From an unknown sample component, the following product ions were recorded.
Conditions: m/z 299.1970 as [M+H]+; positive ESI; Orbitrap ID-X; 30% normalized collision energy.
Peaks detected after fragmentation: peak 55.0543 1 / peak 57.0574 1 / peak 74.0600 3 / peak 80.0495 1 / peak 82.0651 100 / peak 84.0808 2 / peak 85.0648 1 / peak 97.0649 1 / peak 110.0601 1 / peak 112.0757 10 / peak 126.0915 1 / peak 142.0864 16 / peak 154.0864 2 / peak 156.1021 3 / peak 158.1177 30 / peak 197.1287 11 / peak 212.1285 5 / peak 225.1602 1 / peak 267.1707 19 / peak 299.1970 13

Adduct [M+H]+ -> M = 299.1970 - 1.0073 = 298.1897 Da
7 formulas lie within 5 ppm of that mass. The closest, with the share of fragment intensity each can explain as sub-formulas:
C8H26N8O2S -0.7 ppm, 30%
C15H26N2O4 +1.6 ppm, 100%
C16H22N6 -2.9 ppm, 50%
The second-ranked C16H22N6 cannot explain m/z 158.1177, whereas C15H26N2O4 assigns it as C8H16NO2+.
Fragment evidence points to C15H26N2O4; deviation +1.6 ppm, 4 rings plus double bonds.
Sub-formulas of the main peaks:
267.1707 C14H23N2O3+, loss of methanol (CH4O)
197.1287 C10H17N2O2+, loss of C5H10O2
158.1177 C8H16NO2+, loss of C7H11NO2
142.0864 C7H12NO2+, loss of C8H15NO2
82.0651 C5H8N+, loss of C10H19NO4
Structural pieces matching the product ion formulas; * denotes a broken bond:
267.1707 *N1CCC(C(=O)N2CCOC(C3CCCO3)C2)CC1
158.1177 *N1CCOC(C2CCCO2)C1
142.0864 *C(=O)C1CCN(OC)CC1
82.0651 *C1CCN(*)CC1
Pretty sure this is CON1CCC(C(=O)N2CCOC(C3CCCO3)C2)CC1 - formula checks out as C15H26N2O4.
